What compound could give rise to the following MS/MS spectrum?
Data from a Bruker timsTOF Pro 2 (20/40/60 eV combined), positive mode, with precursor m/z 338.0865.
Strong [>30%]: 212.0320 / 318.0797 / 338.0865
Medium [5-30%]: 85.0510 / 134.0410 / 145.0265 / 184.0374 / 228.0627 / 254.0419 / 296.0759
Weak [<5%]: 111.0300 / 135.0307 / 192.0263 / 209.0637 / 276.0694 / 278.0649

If [M+H]+ is correct, the neutral compound is 338.0865 - 1.0073 = 337.0792 Da.
Q: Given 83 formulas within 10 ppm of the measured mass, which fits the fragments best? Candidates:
C14H10F3N5O2 +1.7 ppm, 100%
C11H11F4N5O3 -1.7 ppm, 100%
C14H13F2N5OS -4.9 ppm, 100%
C11H17ClFN5O2S +5.0 ppm, 100%
Fragments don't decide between C14H10F3N5O2 and C11H11F4N5O3 here. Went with C14H10F3N5O2 (+1.7 ppm, RDBE 11).
The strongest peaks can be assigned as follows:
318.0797 C14H10F2N5O2+, loss of hydrogen fluoride (FH)
212.0320 C10H5F3NO+, loss of C4H6N4O
184.0374 C9H5F3N+, loss of C5H6N4O2
145.0265 C7H4F3+, loss of C7H7N5O2
85.0510 C2H5N4+, loss of C12H6F3NO2
Fragment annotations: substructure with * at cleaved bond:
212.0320 *c1onc(-c2ccc(C(F)(F)F)cc2)c1*
145.0265 *c1ccc(C(F)(F)F)cc1
85.0510 *Nc1nnc[nH]1
The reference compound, Cc1onc(-c2ccc(C(F)(F)F)cc2)c1C(=O)Nc1nnc[nH]1, has the formula C14H10F3N5O2.
